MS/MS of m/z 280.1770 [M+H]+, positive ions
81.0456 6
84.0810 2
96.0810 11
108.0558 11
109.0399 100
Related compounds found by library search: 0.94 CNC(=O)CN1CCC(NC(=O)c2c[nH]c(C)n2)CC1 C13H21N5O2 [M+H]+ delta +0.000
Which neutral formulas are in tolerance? C13H21N5O2 (+0.7 ppm), C10H22FN5O3 (-3.4 ppm), C12H26ClN3O2 (-5.8 ppm), C11H20F3N5 (+9.5 ppm); 8 CHNOPSFCl formulas within 10 ppm
What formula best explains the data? C13H21N5O2
Enter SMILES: n1(C)cnc(C(=O)NC2CCN(CC(=O)NC)CC2)c1
What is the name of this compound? 1-methyl-N-{1-[(methylcarbamoyl)methyl]piperidin-4-yl}-1H-imidazole-4-carboxamide
Instrument: Bruker timsTOF Pro 2
CE: 60 eV
Collision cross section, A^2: 167.7
